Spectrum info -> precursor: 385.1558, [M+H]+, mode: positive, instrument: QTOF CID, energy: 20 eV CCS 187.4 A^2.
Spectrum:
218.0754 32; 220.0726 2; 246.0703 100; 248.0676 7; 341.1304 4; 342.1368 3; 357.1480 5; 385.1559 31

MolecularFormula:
C17H20N8OS
Record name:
5-[1-(1-{6-methylthieno[2,3-d]pyrimidin-4-yl}pyrrolidine-2-carbonyl)pyrrolidin-3-yl]-2H-1,2,3,4-tetrazole
Give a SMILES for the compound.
O=C(C1CCCN1c1ncnc2sc(C)cc12)N1CCC(c2nn[nH]n2)C1
